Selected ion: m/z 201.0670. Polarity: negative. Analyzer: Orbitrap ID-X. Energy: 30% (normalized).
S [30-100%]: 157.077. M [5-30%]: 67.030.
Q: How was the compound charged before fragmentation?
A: [M-H]-
Q: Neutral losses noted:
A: CO2 (carbon dioxide) to 157.077
Q: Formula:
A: C11H10N2O2
Q: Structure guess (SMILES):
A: Cc1cc(-n2ccnc2)ccc1C(=O)O
